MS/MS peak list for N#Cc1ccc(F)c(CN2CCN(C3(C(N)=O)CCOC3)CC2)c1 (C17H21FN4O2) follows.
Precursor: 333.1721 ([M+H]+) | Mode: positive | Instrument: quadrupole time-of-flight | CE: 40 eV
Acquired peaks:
112.076; 72 <C6H10NO+> / 126.092; 55 <C7H12NO+> / 134.041; 173 <C8H5FN+> / 154.111; 999 <C8H14N2O+> / 177.083; 88 <C10H10FN2+> / 189.083; 191 <C11H10FN2+> / 216.094; 110 <C12H11FN3+> / 217.102; 185 / 220.125; 56 <C12H15FN3+> / 232.125; 163 <C13H15FN3+> / 260.120; 110 <C14H15FN3O+> / 288.151; 644 <C16H19FN3O+>
